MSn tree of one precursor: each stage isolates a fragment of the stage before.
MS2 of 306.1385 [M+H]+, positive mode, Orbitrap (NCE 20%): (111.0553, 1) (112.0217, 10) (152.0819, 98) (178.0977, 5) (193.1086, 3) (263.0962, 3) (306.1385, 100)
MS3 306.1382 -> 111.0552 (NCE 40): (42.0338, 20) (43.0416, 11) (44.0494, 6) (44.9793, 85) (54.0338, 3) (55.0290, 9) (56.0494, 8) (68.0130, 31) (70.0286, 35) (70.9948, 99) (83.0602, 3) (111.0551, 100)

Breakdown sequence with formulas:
C14H20N5OS+ -(C9H13N3S)-> C5H7N2O+
1. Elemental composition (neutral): C14H19N5OS
2. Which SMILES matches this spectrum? COc1cc(N2CCN(Cc3csc(C)n3)CC2)ncn1
